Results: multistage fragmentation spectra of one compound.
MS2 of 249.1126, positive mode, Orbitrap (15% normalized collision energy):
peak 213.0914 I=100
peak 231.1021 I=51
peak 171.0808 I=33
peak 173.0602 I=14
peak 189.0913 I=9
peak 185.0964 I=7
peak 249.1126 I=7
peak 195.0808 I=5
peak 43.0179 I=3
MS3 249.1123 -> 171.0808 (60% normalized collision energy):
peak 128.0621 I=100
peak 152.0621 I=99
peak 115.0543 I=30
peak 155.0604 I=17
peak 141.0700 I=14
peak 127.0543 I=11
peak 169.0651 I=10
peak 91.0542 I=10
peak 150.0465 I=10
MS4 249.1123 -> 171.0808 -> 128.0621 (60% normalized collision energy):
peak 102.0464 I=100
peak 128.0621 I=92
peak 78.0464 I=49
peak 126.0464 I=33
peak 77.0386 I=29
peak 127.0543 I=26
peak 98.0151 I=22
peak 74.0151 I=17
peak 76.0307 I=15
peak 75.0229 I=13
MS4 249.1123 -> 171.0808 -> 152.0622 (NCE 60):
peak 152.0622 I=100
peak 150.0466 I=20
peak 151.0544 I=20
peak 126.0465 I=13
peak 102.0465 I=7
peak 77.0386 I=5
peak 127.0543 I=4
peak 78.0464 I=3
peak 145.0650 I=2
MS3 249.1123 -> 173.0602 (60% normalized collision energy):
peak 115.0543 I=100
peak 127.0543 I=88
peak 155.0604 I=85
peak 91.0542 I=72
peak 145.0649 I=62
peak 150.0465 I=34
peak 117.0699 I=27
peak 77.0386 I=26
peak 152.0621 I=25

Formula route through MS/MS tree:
C14H17O4+ -(C2H6O3)-> C12H11O+ -(C2H3O)-> C10H8+
C14H17O4+ -(C2H6O3)-> C12H11O+ -(H3O)-> C12H8+
C14H17O4+ -(C3H8O2)-> C11H9O2+
Q: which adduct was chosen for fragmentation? [M+H]+
Chemical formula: C14H16O4
Which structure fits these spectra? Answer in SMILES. CC(=O)CCCC1Cc2cccc(O)c2C(=O)O1
Which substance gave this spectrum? 3-(4-Oxopentyl)-8-hydroxy-3,4-dihydro-1H-2-benzopyran-1-one
